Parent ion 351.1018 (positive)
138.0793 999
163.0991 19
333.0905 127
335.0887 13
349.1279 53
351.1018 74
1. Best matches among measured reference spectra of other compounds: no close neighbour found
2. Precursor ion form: [M+H]+
3. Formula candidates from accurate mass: C16H18N2O5S (+2.5 ppm), C14H20F2N2O2S2 (+3.1 ppm), C19H23ClS2 (+4.4 ppm); 114 CHNOPSFCl formulas within 10 ppm
4. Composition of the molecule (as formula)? C16H18N2O5S
5. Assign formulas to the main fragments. 333.0905 C16H17N2O4S+; 138.0793 C7H10N2O+
6. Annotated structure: Cc1cc(S(=O)(=O)Nc2c(C)ccn(C)c2=O)cc(C(=O)O)c1C
7. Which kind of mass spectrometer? Bruker timsTOF Pro 2
8. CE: 20 eV
9. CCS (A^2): 173.8
